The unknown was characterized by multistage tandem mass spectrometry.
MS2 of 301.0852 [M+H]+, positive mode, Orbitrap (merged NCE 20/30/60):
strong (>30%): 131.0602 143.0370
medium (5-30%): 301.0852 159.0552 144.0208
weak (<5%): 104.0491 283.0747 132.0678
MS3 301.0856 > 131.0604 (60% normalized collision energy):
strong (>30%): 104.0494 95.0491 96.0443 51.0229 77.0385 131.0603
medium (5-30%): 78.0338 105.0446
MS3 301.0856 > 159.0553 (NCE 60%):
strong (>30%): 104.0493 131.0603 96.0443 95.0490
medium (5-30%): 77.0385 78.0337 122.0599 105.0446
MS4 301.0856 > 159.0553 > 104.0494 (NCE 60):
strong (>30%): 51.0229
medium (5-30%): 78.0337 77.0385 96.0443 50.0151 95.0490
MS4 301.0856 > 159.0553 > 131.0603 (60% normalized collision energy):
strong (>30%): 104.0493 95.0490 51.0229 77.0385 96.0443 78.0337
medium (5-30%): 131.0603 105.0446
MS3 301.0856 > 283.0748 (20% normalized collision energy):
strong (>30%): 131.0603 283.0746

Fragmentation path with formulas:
C15H14ClN4O+ -(C7H7ClN2O)-> C8H7N2+
C15H14ClN4O+ -(C6H7ClN2)-> C9H7N2O+ -(C2HNO)-> C7H6N+
C15H14ClN4O+ -(C6H7ClN2)-> C9H7N2O+ -(CO)-> C8H7N2+
C15H14ClN4O+ -(H2O)-> C15H12ClN4+
{"formula": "C15H13ClN4O", "smiles": "O=C(Cc1c[nH]c2ncccc12)NCc1cc(Cl)ccn1"}
